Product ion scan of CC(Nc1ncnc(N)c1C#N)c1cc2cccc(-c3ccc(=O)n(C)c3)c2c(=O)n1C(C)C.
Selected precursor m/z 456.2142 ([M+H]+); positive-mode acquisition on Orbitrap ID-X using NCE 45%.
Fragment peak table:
strong (>30%): 136.061 [C5H6N5+] 279.113 [C17H15N2O2+]
medium (5-30%): 263.118 [C17H15N2O+]
weak (<5%): 235.123 [C16H15N2+] 280.120 281.128 [C17H17N2O2+] 321.160 [C20H21N2O2+] 414.168 [C22H20N7O2+]
